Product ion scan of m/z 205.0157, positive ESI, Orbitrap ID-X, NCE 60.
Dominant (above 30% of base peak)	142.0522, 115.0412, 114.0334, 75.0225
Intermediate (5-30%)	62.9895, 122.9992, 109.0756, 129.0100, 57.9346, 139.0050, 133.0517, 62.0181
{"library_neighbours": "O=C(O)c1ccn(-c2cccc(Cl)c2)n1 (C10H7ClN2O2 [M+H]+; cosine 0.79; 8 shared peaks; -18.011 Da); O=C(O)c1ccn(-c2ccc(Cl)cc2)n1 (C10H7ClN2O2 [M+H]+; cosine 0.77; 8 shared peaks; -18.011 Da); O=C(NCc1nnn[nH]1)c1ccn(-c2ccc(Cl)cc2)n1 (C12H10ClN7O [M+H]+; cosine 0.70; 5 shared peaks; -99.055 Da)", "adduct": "[M+H-H2O]+", "formula": "C10H7ClN2O2", "precursor_ion": "C10H6ClN2O+", "smiles": "O=C(O)c1ccn(-c2ccccc2Cl)n1"}
